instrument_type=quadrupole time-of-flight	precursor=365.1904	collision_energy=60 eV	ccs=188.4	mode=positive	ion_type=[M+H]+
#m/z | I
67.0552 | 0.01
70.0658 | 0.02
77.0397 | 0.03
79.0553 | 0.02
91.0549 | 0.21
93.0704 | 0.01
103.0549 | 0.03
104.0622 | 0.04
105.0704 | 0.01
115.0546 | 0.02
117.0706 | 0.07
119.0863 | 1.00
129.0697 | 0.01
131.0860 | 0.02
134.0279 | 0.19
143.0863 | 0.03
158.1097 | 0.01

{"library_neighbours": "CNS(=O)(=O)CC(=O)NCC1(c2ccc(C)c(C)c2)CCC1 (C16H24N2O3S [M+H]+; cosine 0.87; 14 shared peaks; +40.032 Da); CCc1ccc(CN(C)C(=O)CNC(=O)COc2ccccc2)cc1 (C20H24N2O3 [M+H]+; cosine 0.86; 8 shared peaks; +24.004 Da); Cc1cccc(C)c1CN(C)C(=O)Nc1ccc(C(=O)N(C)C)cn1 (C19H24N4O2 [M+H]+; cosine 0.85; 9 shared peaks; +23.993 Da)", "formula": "C19H28N2O3S", "fragments": "134.0279 C4H8NO2S+; 119.0863 C9H11+; 117.0706 C9H9+; 104.0622 C8H8+; 91.0549 C7H7+", "rdbe": "7", "smiles": "Cc1ccc(C2(CNC(=O)CCN3CCCS3(=O)=O)CCC2)cc1C"}
